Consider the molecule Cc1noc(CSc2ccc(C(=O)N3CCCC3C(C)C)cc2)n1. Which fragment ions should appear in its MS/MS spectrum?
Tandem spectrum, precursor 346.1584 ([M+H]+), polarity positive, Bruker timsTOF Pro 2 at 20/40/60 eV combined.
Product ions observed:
346.159 100 C18H24N3O2S+
233.039 75 C11H9N2O2S+
149.006 41 C8H5OS+
135.998 25
121.011 16 C7H5S+
148.022 11 C8H6NS+
125.016 8
83.024 8 C3H3N2O+
108.003 7 C6H4S+
320.062 6
292.067 6
235.036 5
279.039 4
69.045 4 C3H5N2+
239.041 4
151.006 3
CCS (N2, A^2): 181.4
